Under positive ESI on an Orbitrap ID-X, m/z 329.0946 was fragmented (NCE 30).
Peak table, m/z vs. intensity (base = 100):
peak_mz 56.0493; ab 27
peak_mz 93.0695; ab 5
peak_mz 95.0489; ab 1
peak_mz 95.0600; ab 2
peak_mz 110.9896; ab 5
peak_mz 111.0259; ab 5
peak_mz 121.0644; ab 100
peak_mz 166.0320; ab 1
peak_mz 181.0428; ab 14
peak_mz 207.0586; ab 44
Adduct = [M+H]+
Formula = C17H16N2O3S
Smiles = CC(Oc1ccccc1)C(=O)NCc1cc(-c2cccs2)on1
